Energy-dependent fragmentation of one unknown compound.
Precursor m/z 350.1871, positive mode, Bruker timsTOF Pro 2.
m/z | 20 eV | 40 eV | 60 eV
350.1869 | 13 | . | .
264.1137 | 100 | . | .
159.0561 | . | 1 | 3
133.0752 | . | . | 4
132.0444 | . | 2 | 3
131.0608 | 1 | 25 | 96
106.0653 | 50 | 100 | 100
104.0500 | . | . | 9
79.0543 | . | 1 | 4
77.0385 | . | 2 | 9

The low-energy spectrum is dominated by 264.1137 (C16H14N3O+), the high-energy spectrum by 106.0653 (C7H8N+).
Q: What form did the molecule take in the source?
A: [M+H]+
Q: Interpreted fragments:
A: 264.1137 C16H14N3O+, 131.0608 C8H7N2+, 106.0653 C7H8N+
Q: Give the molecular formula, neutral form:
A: C21H23N3O2
Q: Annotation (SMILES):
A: O=C(Cc1c[nH]c2ncccc12)Nc1ccc(COC2CCCC2)cc1
